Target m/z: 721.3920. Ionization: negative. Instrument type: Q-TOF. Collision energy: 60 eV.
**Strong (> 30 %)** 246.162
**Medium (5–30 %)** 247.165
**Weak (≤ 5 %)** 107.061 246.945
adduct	[2M-H]-
formula	C19H27N3O4
groups	carboxylic acid, amide, tertiary amine, benzene ring
smiles	CC(C)(C(=O)O)C(=O)Nc1cccc(NC(=O)CN2CCCCCC2)c1
name	2-({3-[2-(azepan-1-yl)acetamido]phenyl}carbamoyl)-2,2-dimethylacetic acid
